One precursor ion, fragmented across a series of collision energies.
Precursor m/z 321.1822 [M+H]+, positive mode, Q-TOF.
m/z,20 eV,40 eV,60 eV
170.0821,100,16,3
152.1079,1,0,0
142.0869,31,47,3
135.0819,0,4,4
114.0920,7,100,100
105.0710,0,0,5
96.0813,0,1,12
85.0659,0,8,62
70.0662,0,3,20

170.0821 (C8H12NO3+) rules the low-energy spectrum, and 114.0920 (C6H12NO+) rules the high-energy one.
Q: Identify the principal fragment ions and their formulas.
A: 170.0821 C8H12NO3+, 142.0869 C7H12NO2+, 114.0920 C6H12NO+, 96.0813 C6H10N+, 85.0659 C5H9O+, 70.0662 C4H8N+
Q: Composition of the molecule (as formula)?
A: C17H24N2O4
Q: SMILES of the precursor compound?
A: C1(O)CCCCN(CC(=O)NCCc2ccccc2OC)C1=O
